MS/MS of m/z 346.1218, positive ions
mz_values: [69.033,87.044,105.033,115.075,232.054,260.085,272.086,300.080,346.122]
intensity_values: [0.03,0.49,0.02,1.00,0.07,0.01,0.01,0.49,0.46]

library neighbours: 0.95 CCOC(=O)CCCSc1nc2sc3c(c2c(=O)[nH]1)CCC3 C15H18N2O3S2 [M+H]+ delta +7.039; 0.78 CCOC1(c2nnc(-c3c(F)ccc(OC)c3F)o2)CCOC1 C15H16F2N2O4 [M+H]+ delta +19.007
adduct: [M+H]+
candidate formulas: C17H19N3O3S (-0.5 ppm), C9H21ClFN7O2S (-1.4 ppm), C12H26Cl2N3O2P (+1.6 ppm), C14H20FN3O4S (-3.9 ppm), C18H20NO4P (+4.4 ppm); 35 CHNOPSFCl formulas within 5 ppm
formula: C17H19N3O3S
groups: ester; amide; thioether; benzene ring
smiles: CCOC(=O)CCCSc1ccc(NC(=O)c2ccccc2)nn1
instrument: Orbitrap ID-X
collision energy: NCE 20%
